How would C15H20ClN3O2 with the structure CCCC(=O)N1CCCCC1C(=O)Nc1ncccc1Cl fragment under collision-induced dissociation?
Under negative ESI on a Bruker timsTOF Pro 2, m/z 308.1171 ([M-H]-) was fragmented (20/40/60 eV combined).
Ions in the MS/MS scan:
# S (> 30 %)
238.075	308.117
# M (5–30 %)
91.030	127.007
